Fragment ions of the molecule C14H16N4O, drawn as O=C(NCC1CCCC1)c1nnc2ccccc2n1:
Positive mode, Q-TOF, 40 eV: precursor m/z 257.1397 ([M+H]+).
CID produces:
```
102.0342(100)
130.0406(67) C7H4N3+
158.0356(21) C8H4N3O+
157.0515(12) C8H5N4+
175.0622(11) C8H7N4O+
132.0561(10) C7H6N3+
75.0230(8)
83.0858(4) C6H11+
```
